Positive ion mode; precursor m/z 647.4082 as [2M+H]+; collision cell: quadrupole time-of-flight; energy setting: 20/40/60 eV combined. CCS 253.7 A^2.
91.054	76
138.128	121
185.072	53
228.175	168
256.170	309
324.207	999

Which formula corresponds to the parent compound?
C20H25N3O
Precursor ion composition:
C40H51N6O2+
Label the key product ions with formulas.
324.207 C20H26N3O+, 256.170 C17H22NO+, 228.175 C16H22N+
Groups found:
amide, benzene ring, piperidine, pyrazole
SMILES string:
O=C(c1ccc(Cn2cccn2)cc1)N1CCCC2CCCCC21
